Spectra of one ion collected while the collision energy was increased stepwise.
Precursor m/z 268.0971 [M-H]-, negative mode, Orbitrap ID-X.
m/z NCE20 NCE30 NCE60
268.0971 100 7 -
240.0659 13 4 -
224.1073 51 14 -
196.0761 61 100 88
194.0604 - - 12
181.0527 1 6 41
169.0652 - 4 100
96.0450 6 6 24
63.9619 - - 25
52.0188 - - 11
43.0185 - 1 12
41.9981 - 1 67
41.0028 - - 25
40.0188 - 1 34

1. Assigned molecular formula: C16H15NO3
2. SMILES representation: C(=O)(O)C1(NC(=O)c2ccc3ccccc3c2)CCC1
